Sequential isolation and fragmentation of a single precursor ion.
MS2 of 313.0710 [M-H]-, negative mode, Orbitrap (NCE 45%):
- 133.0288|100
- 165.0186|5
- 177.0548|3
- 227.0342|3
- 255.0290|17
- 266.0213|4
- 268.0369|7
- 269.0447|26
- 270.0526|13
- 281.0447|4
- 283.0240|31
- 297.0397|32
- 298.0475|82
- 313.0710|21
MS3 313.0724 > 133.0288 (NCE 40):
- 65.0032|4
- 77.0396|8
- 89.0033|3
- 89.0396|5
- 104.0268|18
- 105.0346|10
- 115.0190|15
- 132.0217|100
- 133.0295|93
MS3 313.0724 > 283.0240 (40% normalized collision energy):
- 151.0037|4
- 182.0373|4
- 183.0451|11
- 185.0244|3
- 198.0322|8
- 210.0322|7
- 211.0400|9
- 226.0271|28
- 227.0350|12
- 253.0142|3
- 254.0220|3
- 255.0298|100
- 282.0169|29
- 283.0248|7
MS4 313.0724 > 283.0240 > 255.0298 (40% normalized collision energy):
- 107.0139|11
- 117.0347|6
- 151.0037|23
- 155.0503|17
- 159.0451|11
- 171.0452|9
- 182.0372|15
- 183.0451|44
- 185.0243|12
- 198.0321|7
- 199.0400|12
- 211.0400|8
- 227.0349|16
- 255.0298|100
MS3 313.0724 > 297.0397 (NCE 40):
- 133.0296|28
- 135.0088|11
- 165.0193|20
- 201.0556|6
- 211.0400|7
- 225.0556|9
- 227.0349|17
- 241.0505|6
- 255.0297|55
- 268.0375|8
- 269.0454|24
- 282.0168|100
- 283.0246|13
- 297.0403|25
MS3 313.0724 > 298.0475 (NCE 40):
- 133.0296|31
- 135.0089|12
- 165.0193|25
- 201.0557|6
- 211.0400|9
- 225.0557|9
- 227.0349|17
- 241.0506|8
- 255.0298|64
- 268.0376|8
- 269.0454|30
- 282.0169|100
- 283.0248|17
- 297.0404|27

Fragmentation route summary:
C17H13O6- -(C2H6)-> C15H7O6- -(CO)-> C14H7O5-
C17H13O6- -(CH4)-> C16H9O6-
C17H13O6- -(CH3)-> C16H10O6-
{"formula": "C17H14O6", "class": "Phenylpropanoids and polyketides > Flavonoids", "smiles": "COc1cc(OC)c2c(=O)cc(-c3ccc(O)c(O)c3)oc2c1", "name": "5,7-Dimethoxyluteolin"}
